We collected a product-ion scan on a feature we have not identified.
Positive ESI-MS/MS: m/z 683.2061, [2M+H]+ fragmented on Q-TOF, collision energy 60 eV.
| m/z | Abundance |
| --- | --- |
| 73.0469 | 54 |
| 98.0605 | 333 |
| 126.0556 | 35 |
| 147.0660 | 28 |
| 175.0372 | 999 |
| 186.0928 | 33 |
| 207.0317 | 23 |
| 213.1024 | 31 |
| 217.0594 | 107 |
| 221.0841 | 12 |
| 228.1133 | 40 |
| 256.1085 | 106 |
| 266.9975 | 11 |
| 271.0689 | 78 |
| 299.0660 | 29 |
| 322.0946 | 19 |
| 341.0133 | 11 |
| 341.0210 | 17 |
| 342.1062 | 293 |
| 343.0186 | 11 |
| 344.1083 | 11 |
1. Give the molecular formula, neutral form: C15H14F3N3O3
2. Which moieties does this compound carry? lactam, benzene ring, trifluoromethyl
3. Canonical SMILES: C1(=O)CC(c2nc(Cc3ccc(OC(F)(F)F)cc3)no2)CN1C
4. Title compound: 1-methyl-4-(3-{[4-(trifluoromethoxy)phenyl]methyl}-1,2,4-oxadiazol-5-yl)pyrrolidin-2-one
